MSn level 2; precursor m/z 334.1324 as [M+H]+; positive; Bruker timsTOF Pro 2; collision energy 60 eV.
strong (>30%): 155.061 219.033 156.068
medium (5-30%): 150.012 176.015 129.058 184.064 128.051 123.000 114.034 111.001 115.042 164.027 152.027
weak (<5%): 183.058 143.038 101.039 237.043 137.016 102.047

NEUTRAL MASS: 333.1244
FORMULA: C17H20ClN3O2
RDBE: 9
GROUPS: amide, alcohol, benzene ring, piperidine, pyrazole, aryl chloride
SMILES: Cc1cc(C(=O)N2CC(O)CCC2C)nn1-c1cccc(Cl)c1
